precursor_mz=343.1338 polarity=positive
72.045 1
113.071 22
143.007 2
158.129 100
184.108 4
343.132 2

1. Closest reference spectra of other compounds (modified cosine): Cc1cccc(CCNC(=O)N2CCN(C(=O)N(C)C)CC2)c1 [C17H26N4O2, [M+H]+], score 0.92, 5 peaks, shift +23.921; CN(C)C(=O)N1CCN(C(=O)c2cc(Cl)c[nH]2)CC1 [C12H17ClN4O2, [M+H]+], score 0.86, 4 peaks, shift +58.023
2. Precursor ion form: [M+H]+
3. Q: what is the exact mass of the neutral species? 342.1259
4. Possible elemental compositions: C15H20ClFN4O2 (+1.9 ppm), C13H24FO7P (+6.3 ppm), C12H21ClF6N2 (-9.4 ppm); 75 CHNOPSFCl formulas within 10 ppm
5. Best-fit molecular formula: C15H20ClFN4O2
6. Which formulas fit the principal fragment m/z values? 184.108 C8H14N3O2+; 158.129 C7H16N3O+; 113.071 C5H9N2O+
7. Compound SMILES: CN(C)C(=O)N1CCN(C(=O)NCc2ccc(Cl)cc2F)CC1
8. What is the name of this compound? N4-[(4-chloro-2-fluorophenyl)methyl]-N1,N1-dimethylpiperazine-1,4-dicarboxamide
9. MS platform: Bruker timsTOF Pro 2
10. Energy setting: 20 eV
11. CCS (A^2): 168.9
